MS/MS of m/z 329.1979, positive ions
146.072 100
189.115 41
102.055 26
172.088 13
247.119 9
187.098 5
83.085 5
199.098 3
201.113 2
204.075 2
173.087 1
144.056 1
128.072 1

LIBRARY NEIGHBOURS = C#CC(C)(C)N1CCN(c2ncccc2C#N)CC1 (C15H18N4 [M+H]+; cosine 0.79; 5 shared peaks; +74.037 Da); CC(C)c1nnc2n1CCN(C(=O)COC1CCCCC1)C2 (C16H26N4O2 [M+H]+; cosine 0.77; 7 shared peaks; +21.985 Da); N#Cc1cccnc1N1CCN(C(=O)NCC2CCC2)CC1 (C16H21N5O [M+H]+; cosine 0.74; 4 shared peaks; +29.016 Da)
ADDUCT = [M+H]+
FORMULA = C18H24N4O2
PRECURSOR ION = C18H25N4O2+
FRAGMENTS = 189.115 C10H13N4+; 146.072 C8H8N3+; 102.055 C4H8NO2+
SMILES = N#Cc1ccc(N2CCN(C(=O)COC3CCCCC3)CC2)nc1
INSTRUMENT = Bruker timsTOF Pro 2
COLLISION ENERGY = 40 eV
CCS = 189.8
